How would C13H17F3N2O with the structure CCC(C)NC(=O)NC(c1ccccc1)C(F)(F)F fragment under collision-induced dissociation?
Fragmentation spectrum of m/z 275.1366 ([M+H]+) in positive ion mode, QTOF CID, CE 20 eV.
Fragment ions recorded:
strong (>30%): 159.043 219.075 275.138. medium (5-30%): 98.022 156.062 176.069 199.069. weak (<5%): 136.057.
Collision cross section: 156.4
